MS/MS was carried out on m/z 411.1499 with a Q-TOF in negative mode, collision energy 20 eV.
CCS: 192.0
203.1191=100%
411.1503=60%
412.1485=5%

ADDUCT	[M-H]-
NEUTRAL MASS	412.1569
FORMULA	C21H24N4O3S
FRAGMENTS	203.1191 C12H15N2O-
SMILES	O=C(Nc1ccccc1)C1CCCN(C(=O)Cc2csc(N3CCCC3=O)n2)C1
